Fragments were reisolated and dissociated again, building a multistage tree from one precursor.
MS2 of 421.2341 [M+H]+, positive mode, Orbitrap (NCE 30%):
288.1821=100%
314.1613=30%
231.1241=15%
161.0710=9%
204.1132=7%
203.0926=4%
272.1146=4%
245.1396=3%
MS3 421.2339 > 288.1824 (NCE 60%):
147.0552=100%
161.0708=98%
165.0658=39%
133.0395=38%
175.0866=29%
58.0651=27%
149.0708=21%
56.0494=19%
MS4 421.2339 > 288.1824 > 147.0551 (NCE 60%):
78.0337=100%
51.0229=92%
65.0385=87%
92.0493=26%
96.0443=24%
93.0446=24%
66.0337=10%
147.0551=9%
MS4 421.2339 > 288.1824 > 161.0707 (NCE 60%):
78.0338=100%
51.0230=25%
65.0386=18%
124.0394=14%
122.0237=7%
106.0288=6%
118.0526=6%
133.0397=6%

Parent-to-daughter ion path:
C23H29N6O2+ -(C8H7NO)-> C15H22N5O+ -(C7H15N3)-> C8H7N2O+
C23H29N6O2+ -(C8H7NO)-> C15H22N5O+ -(C6H13N3)-> C9H9N2O+
Formula: C23H28N6O2
Smiles: CC(C)c1noc(-c2cccnc2N2CCCN(C(=O)NCc3ccccc3)CC2)n1
Name: N-BENZYL-4-{3-[3-(PROPAN-2-YL)-1,2,4-OXADIAZOL-5-YL]PYRIDIN-2-YL}-1,4-DIAZEPANE-1-CARBOXAMIDE
